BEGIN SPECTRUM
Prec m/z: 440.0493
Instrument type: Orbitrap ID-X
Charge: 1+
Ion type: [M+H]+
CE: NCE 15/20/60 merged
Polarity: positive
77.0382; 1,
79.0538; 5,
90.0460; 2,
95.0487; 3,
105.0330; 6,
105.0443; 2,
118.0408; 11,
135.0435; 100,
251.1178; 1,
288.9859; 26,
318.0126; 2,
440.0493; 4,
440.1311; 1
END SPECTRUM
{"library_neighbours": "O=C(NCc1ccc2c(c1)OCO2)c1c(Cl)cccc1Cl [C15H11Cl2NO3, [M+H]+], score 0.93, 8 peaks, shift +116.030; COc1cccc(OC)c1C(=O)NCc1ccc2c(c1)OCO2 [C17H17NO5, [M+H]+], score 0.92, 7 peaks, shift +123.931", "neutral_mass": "439.0419", "formula": "C22H18BrNO4", "fragments": "288.9859 C14H10BrO2+; 135.0435 C8H7O2+; 118.0408 C8H6O+; 105.0330 C7H5O+; 79.0538 C6H7+", "smiles": "O=C(NCc1ccc2c(c1)OCO2)c1ccc(COc2ccc(Br)cc2)cc1"}
